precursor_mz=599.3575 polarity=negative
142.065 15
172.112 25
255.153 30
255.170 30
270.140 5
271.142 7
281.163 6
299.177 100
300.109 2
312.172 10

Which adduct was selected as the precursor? [2M-H]-
What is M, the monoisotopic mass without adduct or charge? 300.1838
From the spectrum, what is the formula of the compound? C18H24N2O2
Assign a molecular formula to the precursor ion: C36H47N4O4-
For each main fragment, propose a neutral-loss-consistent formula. 299.177 C18H23N2O2-; 255.153 C16H19N2O-; 172.112 C12H14N-
Notes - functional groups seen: amide, alcohol, benzene ring, indole
Translate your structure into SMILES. CC(O)C1(NC(=O)c2cc3cc(C(C)(C)C)ccc3[nH]2)CC1
Instrument: Bruker timsTOF Pro 2
Collision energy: 60 eV
CCS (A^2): 253.8
